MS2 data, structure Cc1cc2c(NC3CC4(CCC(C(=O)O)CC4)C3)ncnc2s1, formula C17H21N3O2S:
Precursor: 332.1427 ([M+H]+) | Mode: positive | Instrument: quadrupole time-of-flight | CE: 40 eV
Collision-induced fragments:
- major (>30%): 166.0444
- moderate (5-30%): 93.0702 332.1433 79.0545 121.1018 192.0598 149.0175
- minor (<5%): 77.0389 67.0547 97.0652 81.0700 91.0544
CCS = 188.7
